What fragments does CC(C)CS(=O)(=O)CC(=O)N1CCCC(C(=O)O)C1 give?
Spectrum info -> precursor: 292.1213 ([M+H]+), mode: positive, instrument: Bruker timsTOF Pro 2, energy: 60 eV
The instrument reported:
strong (>30%): 84.0813
medium (5-30%): 112.0761 126.0917 94.0657 82.0655 128.0718 110.0610
weak (<5%): 152.0709 108.0798 99.0441 92.0507
CCS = 162.2
